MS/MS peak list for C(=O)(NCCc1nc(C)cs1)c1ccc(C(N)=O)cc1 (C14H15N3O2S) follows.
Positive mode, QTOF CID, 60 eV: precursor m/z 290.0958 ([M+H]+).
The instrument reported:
strong (>30%): 103.018 [C7H3O+] 126.038 [C6H8NS+]
medium (5-30%): 73.011 74.015 [C6H2+] 75.023 [C6H3+] 92.050 [C6H6N+] 120.045 [C7H6NO+] 148.040 [C8H6NO2+]
Collision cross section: 171.1
